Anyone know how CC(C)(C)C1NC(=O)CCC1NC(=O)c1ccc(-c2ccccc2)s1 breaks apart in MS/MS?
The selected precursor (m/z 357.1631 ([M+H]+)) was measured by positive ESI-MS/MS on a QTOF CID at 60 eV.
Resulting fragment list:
**STRONG (above 30% of base peak)** 115.0547 / 187.0217
**MEDIUM (5-30%)** 159.0269
